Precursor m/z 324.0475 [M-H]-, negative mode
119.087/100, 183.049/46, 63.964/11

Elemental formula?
C15H16ClNO3S
Can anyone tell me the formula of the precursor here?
C15H15ClNO3S-
Main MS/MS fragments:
183.049 C9H11O2S-, 119.087 C9H11-, 63.964 O2S-
Identify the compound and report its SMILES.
Cc1cc(C)c(S(=O)(=O)Nc2cc(Cl)ccc2O)c(C)c1
Which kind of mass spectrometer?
Bruker timsTOF Pro 2
Energy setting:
40 eV
Collision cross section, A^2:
169.2
